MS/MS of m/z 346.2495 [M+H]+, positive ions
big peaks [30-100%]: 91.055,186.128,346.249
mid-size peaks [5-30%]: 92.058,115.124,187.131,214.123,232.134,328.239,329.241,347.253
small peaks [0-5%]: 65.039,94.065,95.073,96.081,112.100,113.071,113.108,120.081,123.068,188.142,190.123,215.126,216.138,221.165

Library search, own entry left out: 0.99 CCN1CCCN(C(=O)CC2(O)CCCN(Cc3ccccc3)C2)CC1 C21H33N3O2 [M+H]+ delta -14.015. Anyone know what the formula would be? C20H31N3O2. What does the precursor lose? H2O (water) to 328.239. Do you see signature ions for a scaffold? 91.055 = benzyl/tropylium. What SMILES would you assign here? CN1CCCN(C(=O)CC2(O)CCCN(Cc3ccccc3)C2)CC1. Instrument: Bruker timsTOF Pro 2. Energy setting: 20/40/60 eV combined. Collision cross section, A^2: 183.4.
